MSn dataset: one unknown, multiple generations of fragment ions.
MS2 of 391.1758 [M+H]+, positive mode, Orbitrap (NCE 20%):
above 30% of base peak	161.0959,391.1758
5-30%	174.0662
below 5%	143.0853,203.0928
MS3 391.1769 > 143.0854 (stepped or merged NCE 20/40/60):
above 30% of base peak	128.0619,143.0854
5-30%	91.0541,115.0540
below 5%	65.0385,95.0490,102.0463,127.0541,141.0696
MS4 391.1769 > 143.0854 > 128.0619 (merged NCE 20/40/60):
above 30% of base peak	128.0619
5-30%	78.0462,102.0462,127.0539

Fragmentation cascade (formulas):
C22H23N4O3+ -(C11H12N4O3)-> C11H11+ -(CH3)-> C10H8+
{"formula": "C22H22N4O3", "smiles": "O=C(N1CC(c2nc(-c3ccncc3)no2)C1)C1(c2ccccc2)CCOCC1"}
